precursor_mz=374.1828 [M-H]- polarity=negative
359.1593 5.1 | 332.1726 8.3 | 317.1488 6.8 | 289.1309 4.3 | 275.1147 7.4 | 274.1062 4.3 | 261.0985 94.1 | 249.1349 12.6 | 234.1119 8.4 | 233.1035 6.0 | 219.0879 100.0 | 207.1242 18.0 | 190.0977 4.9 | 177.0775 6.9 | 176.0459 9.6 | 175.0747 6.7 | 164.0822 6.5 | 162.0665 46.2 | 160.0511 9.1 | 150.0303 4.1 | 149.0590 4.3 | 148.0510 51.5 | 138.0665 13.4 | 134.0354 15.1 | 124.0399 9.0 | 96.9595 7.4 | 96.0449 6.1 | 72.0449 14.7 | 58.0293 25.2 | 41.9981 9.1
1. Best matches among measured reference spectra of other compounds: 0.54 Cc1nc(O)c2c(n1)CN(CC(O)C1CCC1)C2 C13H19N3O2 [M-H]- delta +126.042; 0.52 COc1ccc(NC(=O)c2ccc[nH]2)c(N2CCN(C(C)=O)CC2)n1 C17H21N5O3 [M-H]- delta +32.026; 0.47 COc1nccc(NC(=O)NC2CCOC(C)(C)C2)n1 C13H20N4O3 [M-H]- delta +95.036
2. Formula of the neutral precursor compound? C18H25N5O4
3. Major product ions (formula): 261.0985 C12H13N4O3-, 219.0879 C10H11N4O2-, 148.0510 C7H6N3O-
4. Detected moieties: amide; lactam; methoxy; pyridine; piperazine
5. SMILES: COc1ccc(NC(=O)C2CCNC(=O)C2)c(N2CCN(C(C)=O)CC2)n1
6. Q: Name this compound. N-[2-(4-acetylpiperazin-1-yl)-6-methoxypyridin-3-yl]-2-oxopiperidine-4-carboxamide
7. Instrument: Orbitrap ID-X
8. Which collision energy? NCE 45%
